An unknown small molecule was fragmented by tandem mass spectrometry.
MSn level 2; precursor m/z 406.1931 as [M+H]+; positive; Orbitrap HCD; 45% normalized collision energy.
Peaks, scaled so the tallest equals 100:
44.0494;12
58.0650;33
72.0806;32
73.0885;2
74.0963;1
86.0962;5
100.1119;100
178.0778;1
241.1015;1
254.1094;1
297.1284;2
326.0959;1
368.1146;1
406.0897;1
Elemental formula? C26H28ClNO
Structure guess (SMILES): CCN(CC)CCOc1ccc(C(=C(Cl)c2ccccc2)c2ccccc2)cc1
Which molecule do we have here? Enclomiphene
